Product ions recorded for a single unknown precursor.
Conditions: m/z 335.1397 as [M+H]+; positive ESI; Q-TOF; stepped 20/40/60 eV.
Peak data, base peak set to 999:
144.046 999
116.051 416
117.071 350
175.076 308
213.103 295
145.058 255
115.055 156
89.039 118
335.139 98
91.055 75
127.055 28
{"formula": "C20H18N2O3", "smiles": "N#CCc1cccc(C(=O)N2CCCC2c2ccc3c(c2)OCO3)c1", "name": "2-{3-[2-(1,3-dioxaindan-5-yl)pyrrolidine-1-carbonyl]phenyl}acetonitrile"}
